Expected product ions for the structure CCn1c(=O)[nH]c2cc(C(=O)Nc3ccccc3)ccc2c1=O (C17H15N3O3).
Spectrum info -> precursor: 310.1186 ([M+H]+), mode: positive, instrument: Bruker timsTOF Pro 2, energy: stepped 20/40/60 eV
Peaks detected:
<mz_values>77.0386 78.0336 90.0341 92.0501 105.0450 106.0289 118.0290 120.0448 133.0401 146.0242 161.0347 161.0711 163.0507 189.0661 191.0804 217.0612 265.0605 310.1192</mz_values>
<intensity_values>0.03 0.03 0.09 0.02 0.28 0.09 0.28 0.05 0.18 0.06 0.23 0.18 0.05 0.30 0.05 0.65 0.02 1.00</intensity_values>
Collision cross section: 178.1
